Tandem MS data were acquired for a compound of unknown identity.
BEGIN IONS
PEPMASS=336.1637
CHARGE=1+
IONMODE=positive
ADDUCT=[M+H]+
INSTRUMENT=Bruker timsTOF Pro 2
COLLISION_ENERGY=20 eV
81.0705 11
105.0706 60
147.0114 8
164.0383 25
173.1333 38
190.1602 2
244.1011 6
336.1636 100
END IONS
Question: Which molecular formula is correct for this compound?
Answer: C18H25NO3S
Question: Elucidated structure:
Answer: Cc1cccc(C2(CNC(=O)C3CCS(=O)(=O)C3)CCCC2)c1
